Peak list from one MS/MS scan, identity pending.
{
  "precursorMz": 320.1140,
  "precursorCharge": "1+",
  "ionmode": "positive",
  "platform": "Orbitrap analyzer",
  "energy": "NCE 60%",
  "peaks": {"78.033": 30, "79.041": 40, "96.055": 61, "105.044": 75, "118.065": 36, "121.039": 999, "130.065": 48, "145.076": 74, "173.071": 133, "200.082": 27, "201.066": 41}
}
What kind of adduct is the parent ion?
[M+H]+
State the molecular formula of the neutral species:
C17H13N5O2
Molecular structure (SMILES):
Cc1c[nH]c(=O)n1-c1ccc(-c2nc(-c3cccnc3)no2)cc1
